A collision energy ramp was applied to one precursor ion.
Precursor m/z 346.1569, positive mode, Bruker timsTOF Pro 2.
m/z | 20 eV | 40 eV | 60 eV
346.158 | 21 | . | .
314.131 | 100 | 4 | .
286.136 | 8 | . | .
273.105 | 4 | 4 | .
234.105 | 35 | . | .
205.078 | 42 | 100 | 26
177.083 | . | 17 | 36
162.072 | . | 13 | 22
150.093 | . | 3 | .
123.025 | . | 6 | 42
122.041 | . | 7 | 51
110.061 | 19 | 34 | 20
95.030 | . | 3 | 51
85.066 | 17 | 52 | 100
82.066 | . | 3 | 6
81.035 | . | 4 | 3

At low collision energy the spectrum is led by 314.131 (C17H17FN3O2+); at high energy, 85.066 (C5H9O+) takes over.
Question: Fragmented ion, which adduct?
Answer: [M+H]+
Question: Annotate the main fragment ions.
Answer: 314.131 C17H17FN3O2+; 234.105 C12H13FN3O+; 205.078 C11H10FN2O+; 177.083 C10H10FN2+; 95.030 C6H4F+; 85.066 C5H9O+
Question: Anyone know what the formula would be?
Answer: C18H20FN3O3
Question: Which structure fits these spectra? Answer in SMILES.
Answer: Fc1cccc(-c2nnc(C3(C)CN(C(=O)C4(OC)CCC4)C3)o2)c1
